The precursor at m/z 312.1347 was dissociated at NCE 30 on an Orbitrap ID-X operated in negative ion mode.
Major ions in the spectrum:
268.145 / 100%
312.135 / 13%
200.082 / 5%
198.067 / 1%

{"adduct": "[M-H]-", "formula": "C17H19N3O3", "smiles": "COc1ccc(-c2cc(N3CCCC(C(=O)O)C3)ncn2)cc1"}
